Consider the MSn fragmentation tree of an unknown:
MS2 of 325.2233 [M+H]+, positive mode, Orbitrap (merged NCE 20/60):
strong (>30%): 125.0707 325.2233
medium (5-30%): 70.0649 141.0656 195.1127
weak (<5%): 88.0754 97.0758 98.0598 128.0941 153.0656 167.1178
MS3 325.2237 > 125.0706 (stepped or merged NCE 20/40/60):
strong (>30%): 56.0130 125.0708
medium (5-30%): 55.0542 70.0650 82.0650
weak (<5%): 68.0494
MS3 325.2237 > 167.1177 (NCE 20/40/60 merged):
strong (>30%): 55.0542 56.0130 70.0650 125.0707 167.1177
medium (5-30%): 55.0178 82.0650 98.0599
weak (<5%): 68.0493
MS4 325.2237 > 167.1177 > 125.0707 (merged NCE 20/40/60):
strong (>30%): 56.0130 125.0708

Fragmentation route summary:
C16H29N4O3+ -(C10H20N2O2)-> C6H9N2O+
C16H29N4O3+ -(C7H14N2O2)-> C9H15N2O+ -(C3H6)-> C6H9N2O+
formula: C16H28N4O3
name: 2-{4-[4-(2-hydroxyethyl)-1-piperazinyl]butyl}tetrahydro-1H-pyrrolo[1,2-c]imidazole-1,3(2H)-dione
smiles: N12CCCC1C(=O)N(CCCCN1CCN(CCO)CC1)C2=O
